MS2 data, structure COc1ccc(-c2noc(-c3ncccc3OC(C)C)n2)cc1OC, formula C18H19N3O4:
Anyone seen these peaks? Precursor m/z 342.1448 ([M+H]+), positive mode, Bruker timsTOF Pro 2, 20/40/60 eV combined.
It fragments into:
high, over 30%: 94.029 [C5H4NO+], 122.025, 179.082 [C9H11N2O2+], 300.099 [C15H14N3O4+]
mid, 5 to 30%: 122.061 [C7H8NO+], 146.061, 164.071
low, up to 5%: 66.034 [C4H4N+], 77.039 [C6H5+], 124.039, 137.060 [C8H9O2+], 342.144 [C18H20N3O4+]
